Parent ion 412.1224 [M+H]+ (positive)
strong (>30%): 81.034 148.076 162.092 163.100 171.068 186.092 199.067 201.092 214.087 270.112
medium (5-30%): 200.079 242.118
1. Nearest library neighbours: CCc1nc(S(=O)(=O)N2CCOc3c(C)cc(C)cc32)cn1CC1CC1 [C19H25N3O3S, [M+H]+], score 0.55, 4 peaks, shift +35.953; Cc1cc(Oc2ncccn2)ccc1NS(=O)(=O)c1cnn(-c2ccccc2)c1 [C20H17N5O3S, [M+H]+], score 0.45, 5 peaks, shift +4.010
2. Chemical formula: C22H21NO5S
3. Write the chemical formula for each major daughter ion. 270.112 C16H16NO3+; 242.118 C15H16NO2+; 214.087 C13H12NO2+; 186.092 C12H12NO+; 163.100 C10H13NO+; 162.092 C10H12NO+; 148.076 C9H10NO+; 81.034 C5H5O+
4. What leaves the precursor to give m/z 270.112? C6H6O2S
5. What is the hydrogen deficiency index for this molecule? 13
6. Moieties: amide; sulfone; methoxy; benzene ring; furan
7. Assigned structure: COc1ccc2c(c1)CCCN2C(=O)c1ccc(CS(=O)(=O)c2ccccc2)o1
8. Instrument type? Bruker timsTOF Pro 2
9. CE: 60 eV
10. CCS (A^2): 199.7
